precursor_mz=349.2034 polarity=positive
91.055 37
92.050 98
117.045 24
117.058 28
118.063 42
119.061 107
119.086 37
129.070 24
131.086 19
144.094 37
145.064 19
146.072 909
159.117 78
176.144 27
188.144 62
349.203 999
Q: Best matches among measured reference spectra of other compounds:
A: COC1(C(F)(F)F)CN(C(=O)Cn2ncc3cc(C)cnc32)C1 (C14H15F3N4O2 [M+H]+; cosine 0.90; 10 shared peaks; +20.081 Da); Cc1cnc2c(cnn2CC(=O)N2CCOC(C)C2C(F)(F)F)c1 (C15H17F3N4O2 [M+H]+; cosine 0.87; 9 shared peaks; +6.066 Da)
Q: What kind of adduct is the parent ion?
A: [M+H]+
Q: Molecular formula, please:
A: C21H24N4O
Q: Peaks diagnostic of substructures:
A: 91.055 = benzyl/tropylium
Q: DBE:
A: 12
Q: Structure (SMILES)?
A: Cc1cc(C)cc(C2CCN(C(=O)Cn3ncc4cc(C)cnc43)C2)c1
Q: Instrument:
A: Bruker timsTOF Pro 2
Q: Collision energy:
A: stepped 20/40/60 eV
